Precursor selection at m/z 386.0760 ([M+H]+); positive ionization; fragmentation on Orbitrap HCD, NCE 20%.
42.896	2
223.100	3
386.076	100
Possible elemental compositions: C16H20ClN3O2S2 (+0.5 ppm), C14H16N3O8P (+3.2 ppm), C12H18F2N3O5PS (+3.7 ppm), C12H20Cl2F3NO5 (+4.3 ppm), C15H16ClF4NO4 (-4.3 ppm); 94 CHNOPSFCl formulas within 5 ppm. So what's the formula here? C16H20ClN3O2S2. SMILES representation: N(CCN1CCN(c2ccc(Cl)cc2)CC1)S(=O)(=O)c1cccs1.
